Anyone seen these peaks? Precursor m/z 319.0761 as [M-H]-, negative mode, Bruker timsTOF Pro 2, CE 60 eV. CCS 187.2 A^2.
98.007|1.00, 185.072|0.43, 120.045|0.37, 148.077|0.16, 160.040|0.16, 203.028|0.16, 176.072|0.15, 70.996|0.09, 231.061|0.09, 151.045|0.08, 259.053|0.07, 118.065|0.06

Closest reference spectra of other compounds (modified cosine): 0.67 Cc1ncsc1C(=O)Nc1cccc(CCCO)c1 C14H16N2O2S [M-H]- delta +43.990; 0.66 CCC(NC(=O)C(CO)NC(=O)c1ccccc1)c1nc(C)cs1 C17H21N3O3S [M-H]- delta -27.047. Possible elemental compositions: C15H16N2O4S (+0.9 ppm), C9H22Cl2N4O2S (-2.1 ppm), C18H12F4O (+3.0 ppm); 79 CHNOPSFCl formulas within 10 ppm. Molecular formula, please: C15H16N2O4S. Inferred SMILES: Cc1csc(C2CCCCN2C(=O)c2cc(C(=O)O)co2)n1. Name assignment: 5-[2-(4-methyl-1,3-thiazol-2-yl)piperidine-1-carbonyl]furan-3-carboxylic acid.
